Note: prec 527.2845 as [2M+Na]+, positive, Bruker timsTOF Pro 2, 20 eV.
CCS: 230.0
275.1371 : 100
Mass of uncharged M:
252.1474
Which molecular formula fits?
C13H20N2O3
